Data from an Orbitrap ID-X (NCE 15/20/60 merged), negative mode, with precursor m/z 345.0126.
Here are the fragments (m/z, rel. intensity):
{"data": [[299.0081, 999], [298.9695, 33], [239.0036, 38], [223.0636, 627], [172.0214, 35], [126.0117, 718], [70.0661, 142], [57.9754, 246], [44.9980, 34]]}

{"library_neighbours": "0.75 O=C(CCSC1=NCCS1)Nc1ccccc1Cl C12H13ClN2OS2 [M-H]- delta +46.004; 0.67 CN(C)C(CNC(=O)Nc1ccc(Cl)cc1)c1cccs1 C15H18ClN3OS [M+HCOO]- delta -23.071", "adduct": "[M+HCOO]-", "formula": "C12H13ClN2OS2", "fragments": "299.0081 C12H12ClN2OS2-; 126.0117 C6H5ClN-; 57.9754 CNS-", "smiles": "O=C(CCSC1=NCCS1)Nc1ccc(Cl)cc1", "name": "N-(4-chlorophenyl)-3-(4,5-dihydro-1,3-thiazol-2-ylsulfanyl)propanamide"}
